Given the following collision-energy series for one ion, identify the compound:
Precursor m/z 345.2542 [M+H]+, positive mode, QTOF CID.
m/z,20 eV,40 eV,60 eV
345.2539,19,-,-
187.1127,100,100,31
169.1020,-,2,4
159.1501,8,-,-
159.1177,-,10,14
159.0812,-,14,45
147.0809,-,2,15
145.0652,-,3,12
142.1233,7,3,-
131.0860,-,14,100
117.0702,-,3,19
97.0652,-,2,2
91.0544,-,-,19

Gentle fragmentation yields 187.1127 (C13H15O+) as the main ion, while stronger fragmentation makes 131.0860 (C10H11+) the main ion.
FRAGMENTS	187.1127 C13H15O+, 159.1177 C12H15+, 159.0812 C11H11O+, 147.0809 C10H11O+, 145.0652 C10H9O+, 131.0860 C10H11+, 117.0702 C9H9+, 91.0544 C7H7+
FORMULA	C21H32N2O2
SMILES	CN(C)C1(CNC2CCCOc3cc4c(cc32)CCC4)CCOCC1
